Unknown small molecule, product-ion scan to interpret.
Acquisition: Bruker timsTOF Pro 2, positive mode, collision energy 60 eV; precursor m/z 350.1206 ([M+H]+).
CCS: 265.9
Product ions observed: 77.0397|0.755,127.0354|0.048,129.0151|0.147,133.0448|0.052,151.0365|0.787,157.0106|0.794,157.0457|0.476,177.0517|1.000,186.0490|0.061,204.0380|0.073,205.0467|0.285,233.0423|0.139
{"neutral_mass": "349.1126", "precursor_ion": "C18H18F2NO4+", "formula": "C18H17F2NO4", "smiles": "COCC1(O)CN(C(=O)c2cc(F)c(Oc3ccccc3)c(F)c2)C1"}
